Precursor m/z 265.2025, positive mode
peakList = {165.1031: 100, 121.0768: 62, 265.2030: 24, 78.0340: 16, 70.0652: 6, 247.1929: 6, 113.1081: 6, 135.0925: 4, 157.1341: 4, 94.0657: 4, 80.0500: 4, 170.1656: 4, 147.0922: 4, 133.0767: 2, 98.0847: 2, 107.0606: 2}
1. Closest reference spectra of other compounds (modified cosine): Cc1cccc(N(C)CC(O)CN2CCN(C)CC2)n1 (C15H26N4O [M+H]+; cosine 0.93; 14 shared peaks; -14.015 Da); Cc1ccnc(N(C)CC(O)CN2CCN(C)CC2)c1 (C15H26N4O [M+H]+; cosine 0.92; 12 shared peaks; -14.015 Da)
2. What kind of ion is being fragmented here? [M+H]+
3. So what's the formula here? C14H24N4O
4. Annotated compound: 1-[methyl(pyridin-2-yl)amino]-3-(4-methylpiperazin-1-yl)propan-2-ol
5. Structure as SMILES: CN1CCN(CC(O)CN(C)c2ccccn2)CC1
6. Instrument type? Bruker timsTOF Pro 2
7. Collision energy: stepped 20/40/60 eV
8. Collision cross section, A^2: 158.2
